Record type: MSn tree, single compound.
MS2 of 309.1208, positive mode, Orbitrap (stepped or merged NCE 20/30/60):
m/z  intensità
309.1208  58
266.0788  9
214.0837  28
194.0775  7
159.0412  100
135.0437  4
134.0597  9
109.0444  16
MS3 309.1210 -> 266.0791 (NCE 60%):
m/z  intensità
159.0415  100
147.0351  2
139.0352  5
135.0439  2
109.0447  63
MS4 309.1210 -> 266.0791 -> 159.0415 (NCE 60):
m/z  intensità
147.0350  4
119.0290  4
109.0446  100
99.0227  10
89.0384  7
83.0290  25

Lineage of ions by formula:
C16H16F3N2O+ -(C2H5N)-> C14H11F3NO+ -(C6H5NO)-> C8H6F3+
Adduct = [M+H]+
Formula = C16H15F3N2O
Smiles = FC(F)(F)c1ccccc1CN1CC(Oc2ccncc2)C1
